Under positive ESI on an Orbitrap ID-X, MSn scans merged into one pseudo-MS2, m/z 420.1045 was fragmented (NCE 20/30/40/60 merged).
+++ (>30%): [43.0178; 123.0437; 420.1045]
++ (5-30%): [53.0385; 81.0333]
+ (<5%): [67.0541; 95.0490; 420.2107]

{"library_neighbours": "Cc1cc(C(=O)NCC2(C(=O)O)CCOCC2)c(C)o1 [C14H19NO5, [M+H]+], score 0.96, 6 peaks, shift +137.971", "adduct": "[M+H]+", "formula": "C19H21N3O4S2", "groups": "amide, sulfone, benzene ring, piperazine, furan, thiazole", "smiles": "Cc1cc(C(=O)N2CCN(c3nc4c(S(C)(=O)=O)cccc4s3)CC2)c(C)o1"}
